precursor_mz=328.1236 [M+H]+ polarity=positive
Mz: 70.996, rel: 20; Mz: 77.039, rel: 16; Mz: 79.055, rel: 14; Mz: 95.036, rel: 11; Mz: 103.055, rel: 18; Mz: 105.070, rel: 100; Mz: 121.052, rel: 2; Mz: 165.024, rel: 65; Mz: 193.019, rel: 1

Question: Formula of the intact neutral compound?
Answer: C16H17N5OS
Question: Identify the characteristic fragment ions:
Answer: 77.039 = phenyl
Question: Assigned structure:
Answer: CN(CCc1ccccc1)C(=O)Cc1csc(-c2nnc[nH]2)n1
Question: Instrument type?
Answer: Bruker timsTOF Pro 2
Question: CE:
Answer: 60 eV
Question: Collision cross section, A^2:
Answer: 171.9
